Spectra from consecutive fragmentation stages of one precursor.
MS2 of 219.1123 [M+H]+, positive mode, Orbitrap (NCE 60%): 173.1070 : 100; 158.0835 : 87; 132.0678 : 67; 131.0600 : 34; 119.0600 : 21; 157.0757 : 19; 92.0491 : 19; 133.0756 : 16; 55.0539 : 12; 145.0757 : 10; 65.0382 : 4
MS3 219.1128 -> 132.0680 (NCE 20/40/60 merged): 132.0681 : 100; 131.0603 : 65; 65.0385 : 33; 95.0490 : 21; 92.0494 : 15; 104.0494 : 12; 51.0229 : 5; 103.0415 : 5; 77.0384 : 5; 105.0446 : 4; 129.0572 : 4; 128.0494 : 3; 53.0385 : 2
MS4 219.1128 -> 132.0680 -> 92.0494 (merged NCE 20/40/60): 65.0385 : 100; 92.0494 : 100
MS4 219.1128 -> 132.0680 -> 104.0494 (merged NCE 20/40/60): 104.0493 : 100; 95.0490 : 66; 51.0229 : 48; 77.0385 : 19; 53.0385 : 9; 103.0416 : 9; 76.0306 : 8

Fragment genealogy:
C12H15N2O2+ -(C4H7O2)-> C8H8N2+ -(C2H2N)-> C6H6N+
C12H15N2O2+ -(C4H7O2)-> C8H8N2+ -(CH2N)-> C7H6N+
Give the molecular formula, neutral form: C12H14N2O2
Tentative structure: CC(C)(Cc1nc2ccccc2[nH]1)C(=O)O
